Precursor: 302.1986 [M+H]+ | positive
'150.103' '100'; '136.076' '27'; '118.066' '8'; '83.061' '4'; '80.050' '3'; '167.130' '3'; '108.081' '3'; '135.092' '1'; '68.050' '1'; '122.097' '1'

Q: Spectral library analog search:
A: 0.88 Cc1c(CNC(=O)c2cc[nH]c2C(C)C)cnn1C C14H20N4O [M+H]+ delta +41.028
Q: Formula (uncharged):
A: C16H23N5O
Q: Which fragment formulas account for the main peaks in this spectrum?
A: 167.130 C8H15N4+, 150.103 C8H12N3+, 136.076 C8H10NO+, 118.066 C8H8N+, 80.050 C5H6N+
Q: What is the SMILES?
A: C(=O)(CCCn1cccc1)NC1CCCn2nc(CC)nc21
Q: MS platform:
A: Bruker timsTOF Pro 2
Q: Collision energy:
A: 40 eV
Q: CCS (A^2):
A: 166.7
